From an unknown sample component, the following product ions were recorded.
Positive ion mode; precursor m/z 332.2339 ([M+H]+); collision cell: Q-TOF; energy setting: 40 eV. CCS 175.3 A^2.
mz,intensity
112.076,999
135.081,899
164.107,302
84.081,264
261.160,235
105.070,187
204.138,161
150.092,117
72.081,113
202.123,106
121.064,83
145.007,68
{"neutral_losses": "C4H9N (pyrrolidine) to 261.160", "formula": "C19H29N3O2", "smiles": "COc1ccccc1C(CNC1CCC(=O)N(C)C1)N1CCCC1"}
